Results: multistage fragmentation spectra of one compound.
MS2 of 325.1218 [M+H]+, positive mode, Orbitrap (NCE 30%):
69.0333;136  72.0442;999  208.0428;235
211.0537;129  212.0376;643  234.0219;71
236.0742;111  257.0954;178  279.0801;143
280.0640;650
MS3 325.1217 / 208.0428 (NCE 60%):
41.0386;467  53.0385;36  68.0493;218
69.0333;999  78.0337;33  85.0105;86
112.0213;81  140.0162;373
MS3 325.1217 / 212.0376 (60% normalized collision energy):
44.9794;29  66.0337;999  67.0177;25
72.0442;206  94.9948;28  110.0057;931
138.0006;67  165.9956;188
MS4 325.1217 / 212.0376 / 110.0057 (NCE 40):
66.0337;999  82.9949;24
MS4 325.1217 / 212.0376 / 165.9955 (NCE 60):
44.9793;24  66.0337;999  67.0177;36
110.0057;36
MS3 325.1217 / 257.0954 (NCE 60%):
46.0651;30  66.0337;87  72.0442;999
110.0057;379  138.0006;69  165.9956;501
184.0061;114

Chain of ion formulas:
C15H21N2O4S+, minus C5H11NO2 gives C10H10NO2S+
C15H21N2O4S+, minus C6H11NO gives C9H10NO3S+, minus C2H6O gives C7H4NO2S+
C15H21N2O4S+, minus C4H4O gives C11H17N2O3S+
1. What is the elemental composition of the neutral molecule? C15H20N2O4S
2. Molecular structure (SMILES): CCOC(=O)c1c(NC(=O)C2CC2)sc(C(=O)N(C)C)c1C
